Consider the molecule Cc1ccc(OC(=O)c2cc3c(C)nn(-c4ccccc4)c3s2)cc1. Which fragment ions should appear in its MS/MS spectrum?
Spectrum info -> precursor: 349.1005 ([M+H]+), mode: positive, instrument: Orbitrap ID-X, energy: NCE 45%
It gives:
91.054:7 169.076:5 173.029:6 181.076:24 182.084:6 199.032:17 209.071:8 213.048:72 214.056:100 227.028:25 241.043:12 349.101:6
